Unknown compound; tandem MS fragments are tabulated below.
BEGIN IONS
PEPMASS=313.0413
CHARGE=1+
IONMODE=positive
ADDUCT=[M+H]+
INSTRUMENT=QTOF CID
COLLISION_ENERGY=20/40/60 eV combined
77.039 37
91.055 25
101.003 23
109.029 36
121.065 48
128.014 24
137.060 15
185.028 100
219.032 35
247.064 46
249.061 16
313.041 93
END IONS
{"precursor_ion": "C13H14ClN2O3S+", "formula": "C13H13ClN2O3S", "smiles": "CCOc1ccc(S(=O)(=O)Nc2ccc(Cl)cn2)cc1"}
